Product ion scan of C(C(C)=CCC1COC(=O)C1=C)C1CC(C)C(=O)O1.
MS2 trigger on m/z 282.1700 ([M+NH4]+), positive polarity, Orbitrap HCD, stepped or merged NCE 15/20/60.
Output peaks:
m/z  Height  Ion
265.1437  100  C15H21O4+
219.1386  14  C14H19O2+
247.1333  14  C15H19O3+
105.0697  11  C8H9+
91.0541  8  C7H7+
93.0697  7  C7H9+
119.0856  6  C9H11+
131.0855  6  C10H11+
